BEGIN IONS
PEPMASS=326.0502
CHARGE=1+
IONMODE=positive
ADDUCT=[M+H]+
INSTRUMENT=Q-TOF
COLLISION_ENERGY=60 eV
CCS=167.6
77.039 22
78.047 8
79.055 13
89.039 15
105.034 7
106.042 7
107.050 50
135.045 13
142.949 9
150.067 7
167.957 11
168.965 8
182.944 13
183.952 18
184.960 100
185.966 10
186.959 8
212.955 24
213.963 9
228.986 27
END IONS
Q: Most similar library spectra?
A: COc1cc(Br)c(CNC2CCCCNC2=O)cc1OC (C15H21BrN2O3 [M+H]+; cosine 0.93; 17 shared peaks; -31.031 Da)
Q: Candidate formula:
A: C13H16BrN3O2
Q: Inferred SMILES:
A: COc1cc(Br)c(CNCc2cc[nH]n2)cc1OC
